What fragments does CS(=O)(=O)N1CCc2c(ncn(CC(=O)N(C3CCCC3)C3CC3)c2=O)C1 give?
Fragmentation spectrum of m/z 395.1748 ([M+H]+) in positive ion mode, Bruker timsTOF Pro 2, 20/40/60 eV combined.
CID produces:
strong (>30%): 126.1285 [C8H16N+] 162.0670 [C8H8N3O+] 190.0618 [C9H8N3O2+] 270.0548 395.1755 [C18H27N4O4S+]
medium (5-30%): 107.0611 [C6H7N2+] 132.0563 [C7H6N3+] 134.0719 [C7H8N3+] 164.0812 [C8H10N3O+] 214.0646 [C8H12N3O2S+] 242.0594 [C9H12N3O3S+] 272.0525
weak (<5%): 80.0498 [C5H6N+] 105.0453 [C6H5N2+] 124.1129 [C8H14N+] 135.0557 [C7H7N2O+]
